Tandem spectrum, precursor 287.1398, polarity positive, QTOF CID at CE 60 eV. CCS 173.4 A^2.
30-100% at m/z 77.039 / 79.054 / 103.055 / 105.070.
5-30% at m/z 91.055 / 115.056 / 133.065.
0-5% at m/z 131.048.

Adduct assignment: [M+H]+
Candidate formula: C16H18N2O3
Write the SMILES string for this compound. C1(NC(=O)Cc2c(C)noc2C)CCOc2ccccc21
